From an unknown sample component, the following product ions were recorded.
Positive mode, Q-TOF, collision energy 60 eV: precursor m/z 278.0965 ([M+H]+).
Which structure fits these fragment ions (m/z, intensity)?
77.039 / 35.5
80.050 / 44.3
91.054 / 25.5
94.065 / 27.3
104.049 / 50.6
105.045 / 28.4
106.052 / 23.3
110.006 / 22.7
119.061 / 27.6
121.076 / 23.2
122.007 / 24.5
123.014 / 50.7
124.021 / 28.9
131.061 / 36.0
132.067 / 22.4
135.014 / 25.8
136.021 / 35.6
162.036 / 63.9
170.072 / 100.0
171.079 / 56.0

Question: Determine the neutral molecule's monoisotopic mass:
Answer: 277.0885
Question: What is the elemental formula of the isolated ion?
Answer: C13H16N3O2S+
Question: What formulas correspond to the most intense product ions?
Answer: 131.061 C8H7N2+, 104.049 C7H6N+, 80.050 C5H6N+
Question: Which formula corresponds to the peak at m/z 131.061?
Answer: C8H7N2+
Question: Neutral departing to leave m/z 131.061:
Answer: C5H9NO2S
Question: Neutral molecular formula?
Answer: C13H15N3O2S
Question: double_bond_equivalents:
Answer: 8
Question: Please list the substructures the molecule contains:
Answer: carboxylic acid, pyrazole, thiazole
Question: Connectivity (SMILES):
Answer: CCn1nc(C)c(C=Cc2ncc(C(=O)O)s2)c1C
